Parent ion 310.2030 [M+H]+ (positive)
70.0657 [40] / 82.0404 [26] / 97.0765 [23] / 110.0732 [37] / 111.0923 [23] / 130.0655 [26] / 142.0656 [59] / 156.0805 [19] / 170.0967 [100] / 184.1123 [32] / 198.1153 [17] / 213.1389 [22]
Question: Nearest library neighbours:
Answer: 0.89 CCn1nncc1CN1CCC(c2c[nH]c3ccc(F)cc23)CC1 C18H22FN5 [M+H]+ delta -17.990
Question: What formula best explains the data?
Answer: C18H23N5
Question: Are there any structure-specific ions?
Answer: 130.0655 = indolylmethyl (quinolinium)
Question: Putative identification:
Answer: 3-{1-[(1-ethyl-1H-1,2,3-triazol-5-yl)methyl]piperidin-4-yl}-1H-indole
Question: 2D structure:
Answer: CCn1nncc1CN1CCC(c2c[nH]c3ccccc23)CC1
Question: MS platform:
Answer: Bruker timsTOF Pro 2
Question: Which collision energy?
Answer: 40 eV
Question: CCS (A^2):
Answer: 181.6
